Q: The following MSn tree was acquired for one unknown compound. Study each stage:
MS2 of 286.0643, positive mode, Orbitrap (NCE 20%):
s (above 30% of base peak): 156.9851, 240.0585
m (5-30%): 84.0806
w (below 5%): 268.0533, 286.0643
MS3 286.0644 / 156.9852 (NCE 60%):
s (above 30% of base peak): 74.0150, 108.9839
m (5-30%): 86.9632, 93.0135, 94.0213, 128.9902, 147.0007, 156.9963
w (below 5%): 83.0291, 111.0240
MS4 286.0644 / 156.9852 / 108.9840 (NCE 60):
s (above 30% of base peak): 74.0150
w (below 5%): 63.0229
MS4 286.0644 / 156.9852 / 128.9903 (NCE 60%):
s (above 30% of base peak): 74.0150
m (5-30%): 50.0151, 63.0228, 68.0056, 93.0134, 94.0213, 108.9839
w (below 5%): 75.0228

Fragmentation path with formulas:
C13H14ClFNO3+, minus C6H11NO2 gives C7H3ClFO+, minus CHFO gives C6H2Cl+
C13H14ClFNO3+, minus C6H11NO2 gives C7H3ClFO+, minus CO gives C6H3ClF+
{"adduct": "[M+H]+", "formula": "C13H13ClFNO3", "smiles": "Clc1c(F)cccc1C(=O)NC1(C(=O)O)CCCC1"}
